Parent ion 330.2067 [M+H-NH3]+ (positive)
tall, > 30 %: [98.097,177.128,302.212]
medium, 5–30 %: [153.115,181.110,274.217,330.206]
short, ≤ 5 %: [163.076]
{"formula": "C20H30N2O3", "precursor_ion": "C20H28NO3+", "smiles": "c1cc(C)cc(OC(C)C(=O)N2CCC(C)CC2C(N)=O)c1C(C)C", "name": "4-methyl-1-{2-[5-methyl-2-(propan-2-yl)phenoxy]propanoyl}piperidine-2-carboxamide", "instrument": "Bruker timsTOF Pro 2", "collision_energy": "20 eV", "ccs": "178.1"}
